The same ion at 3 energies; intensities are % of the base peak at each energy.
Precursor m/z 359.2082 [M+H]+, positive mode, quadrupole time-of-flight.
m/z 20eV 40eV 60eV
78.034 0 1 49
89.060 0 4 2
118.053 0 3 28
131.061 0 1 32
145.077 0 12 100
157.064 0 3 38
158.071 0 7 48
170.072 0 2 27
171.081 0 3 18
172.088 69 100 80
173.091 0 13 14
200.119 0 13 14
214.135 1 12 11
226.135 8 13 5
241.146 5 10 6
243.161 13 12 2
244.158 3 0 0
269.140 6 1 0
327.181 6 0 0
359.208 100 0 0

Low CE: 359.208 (C19H27N4O3+) most intense. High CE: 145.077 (C9H9N2+) most intense.
Q: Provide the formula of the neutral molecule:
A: C19H26N4O3
Q: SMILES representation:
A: COCC(C)(O)C(=O)N1Cc2cnn(-c3ccccn3)c2CC(C)(C)C1
